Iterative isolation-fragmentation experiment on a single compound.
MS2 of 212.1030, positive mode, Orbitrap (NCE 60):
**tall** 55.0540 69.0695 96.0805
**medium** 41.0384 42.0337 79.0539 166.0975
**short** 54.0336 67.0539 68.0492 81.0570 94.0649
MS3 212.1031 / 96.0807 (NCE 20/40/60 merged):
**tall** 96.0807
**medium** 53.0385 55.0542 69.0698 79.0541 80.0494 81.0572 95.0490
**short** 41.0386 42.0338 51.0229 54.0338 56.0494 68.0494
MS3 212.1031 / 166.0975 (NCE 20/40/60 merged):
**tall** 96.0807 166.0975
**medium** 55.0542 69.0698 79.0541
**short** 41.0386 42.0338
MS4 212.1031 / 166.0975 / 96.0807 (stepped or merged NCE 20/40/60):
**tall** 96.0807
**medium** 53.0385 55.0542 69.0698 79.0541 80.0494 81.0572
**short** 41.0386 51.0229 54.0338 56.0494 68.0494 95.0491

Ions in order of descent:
C9H14N3O3+, minus CH2O2 gives C8H12N3O+
Question: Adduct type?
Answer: [M+H]+
Question: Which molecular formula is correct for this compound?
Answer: C9H13N3O3
Question: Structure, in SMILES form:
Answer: O=C(O)Cn1nc2n(c1=O)CCCCC2
